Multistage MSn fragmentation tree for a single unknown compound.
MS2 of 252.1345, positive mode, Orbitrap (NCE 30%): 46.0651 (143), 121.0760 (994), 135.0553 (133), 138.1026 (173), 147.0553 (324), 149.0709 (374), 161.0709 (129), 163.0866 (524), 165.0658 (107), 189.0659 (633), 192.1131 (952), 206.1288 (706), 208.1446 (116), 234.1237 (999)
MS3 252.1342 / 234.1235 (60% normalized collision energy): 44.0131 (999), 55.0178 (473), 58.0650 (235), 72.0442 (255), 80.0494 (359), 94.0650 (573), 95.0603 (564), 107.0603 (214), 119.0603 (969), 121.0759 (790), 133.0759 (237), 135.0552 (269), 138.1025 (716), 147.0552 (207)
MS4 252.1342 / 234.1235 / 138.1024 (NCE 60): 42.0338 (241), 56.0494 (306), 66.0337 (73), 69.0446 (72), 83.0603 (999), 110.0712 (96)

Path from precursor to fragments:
C12H18N3O3+, minus H2O gives C12H16N3O2+, minus C5H4O2 gives C7H12N3+
Adduct: [M+H]+
Formula: C12H17N3O3
Smiles: c1c(C2C(C(=O)O)CCC(=O)N2CC)cnn1C
Name: 1-ethyl-2-(1-methyl-1H-pyrazol-4-yl)-6-oxopiperidine-3-carboxylic acid
